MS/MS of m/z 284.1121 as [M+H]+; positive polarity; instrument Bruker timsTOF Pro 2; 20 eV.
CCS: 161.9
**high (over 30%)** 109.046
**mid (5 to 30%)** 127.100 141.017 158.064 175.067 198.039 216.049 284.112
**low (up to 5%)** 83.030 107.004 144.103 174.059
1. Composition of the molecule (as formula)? C14H18FNO2S
2. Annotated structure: O=C(CS(=O)Cc1cccc(F)c1)NC1CCCC1
